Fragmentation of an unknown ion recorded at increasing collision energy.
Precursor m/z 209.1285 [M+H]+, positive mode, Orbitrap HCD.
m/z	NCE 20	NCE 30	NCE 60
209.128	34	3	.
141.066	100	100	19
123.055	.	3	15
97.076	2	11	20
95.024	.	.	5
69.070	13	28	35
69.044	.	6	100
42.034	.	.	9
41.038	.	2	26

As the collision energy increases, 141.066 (C6H9N2O2+) gives way to 69.044 (C3H5N2+) as the dominant ion.
Q: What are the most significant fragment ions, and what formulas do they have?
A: 141.066 C6H9N2O2+; 123.055 C6H7N2O+; 97.076 C5H9N2+; 69.070 C5H9+; 69.044 C3H5N2+; 41.038 C3H5+
Q: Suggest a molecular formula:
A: C11H16N2O2
Q: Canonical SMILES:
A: CCc1c(C(=O)O)cnn1C1CCCC1
Q: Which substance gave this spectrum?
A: 1-cyclopentyl-5-ethyl-1H-pyrazole-4-carboxylic acid
